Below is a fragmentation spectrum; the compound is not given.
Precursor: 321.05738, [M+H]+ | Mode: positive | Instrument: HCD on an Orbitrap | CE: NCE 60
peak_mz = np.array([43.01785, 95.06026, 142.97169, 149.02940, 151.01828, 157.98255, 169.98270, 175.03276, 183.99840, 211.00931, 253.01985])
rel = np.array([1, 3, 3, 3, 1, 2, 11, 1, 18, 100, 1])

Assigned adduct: [M+H]+. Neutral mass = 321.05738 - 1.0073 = 320.0501 Da.
Mass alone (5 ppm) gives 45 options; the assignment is C14H13ClN4OS, error +0.8 ppm, RDBE 10.
Assigned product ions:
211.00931 C9H8ClN2S+, loss of C5H6N2O
169.98270 C7H5ClNS+, loss of C7H9N3O
Substructure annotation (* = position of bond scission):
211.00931 *CCN(*)c1nc2c(Cl)cccc2s1
169.98270 *c1nc2c(Cl)cccc2s1
Structure: CC(=O)N(CCn1cccn1)c1nc2c(Cl)cccc2s1 (C14H13ClN4OS).
